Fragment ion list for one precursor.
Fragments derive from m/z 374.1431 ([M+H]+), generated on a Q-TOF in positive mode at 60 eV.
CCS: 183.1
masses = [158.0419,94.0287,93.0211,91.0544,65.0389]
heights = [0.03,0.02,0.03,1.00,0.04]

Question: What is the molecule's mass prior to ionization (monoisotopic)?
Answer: 373.1350
Question: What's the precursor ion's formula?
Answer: C18H18F2N5O2+
Question: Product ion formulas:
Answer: 91.0544 C7H7+
Question: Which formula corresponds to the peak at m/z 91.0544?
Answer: C7H7+
Question: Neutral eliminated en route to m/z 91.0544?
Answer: C11H11F2N5O2
Question: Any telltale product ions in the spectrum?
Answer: 91.0544 = benzyl/tropylium
Question: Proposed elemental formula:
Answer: C18H17F2N5O2
Question: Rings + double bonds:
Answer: 12
Question: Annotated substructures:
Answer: amide; benzene ring; pyridine
Question: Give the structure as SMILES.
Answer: O=C(c1cccc(OCC(F)F)n1)N(Cc1ccccc1)Cc1c[nH]nn1
